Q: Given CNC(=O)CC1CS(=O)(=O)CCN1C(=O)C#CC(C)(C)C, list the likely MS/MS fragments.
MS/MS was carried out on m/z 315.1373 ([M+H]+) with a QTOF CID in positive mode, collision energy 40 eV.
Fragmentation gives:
# STRONG (30-100%)
109.0656 81.0710 79.0554
# MEDIUM (5-30%)
77.0396 152.1076
